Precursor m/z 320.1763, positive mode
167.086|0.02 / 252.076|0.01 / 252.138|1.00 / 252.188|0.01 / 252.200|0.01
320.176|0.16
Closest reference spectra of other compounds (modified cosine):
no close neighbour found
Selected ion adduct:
[M+H]+
Formula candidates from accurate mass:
C14H26ClF4N (+0.1 ppm), C12H23ClFN7 (+0.9 ppm), C20H21N3O (+1.8 ppm), C17H22FN3O2 (-1.8 ppm), C9H24ClF2N7O (-2.7 ppm); 13 CHNOPSFCl formulas within 5 ppm
Molecular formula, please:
C20H21N3O
Label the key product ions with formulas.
252.138 C17H18NO+
What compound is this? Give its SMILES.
O=C(NCCCn1ccnc1)C(c1ccccc1)c1ccccc1
Identify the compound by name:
N-[3-(1H-imidazol-1-yl)propyl]-2,2-diphenylacetamide
Instrument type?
Orbitrap ID-X
Which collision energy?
20% (normalized)
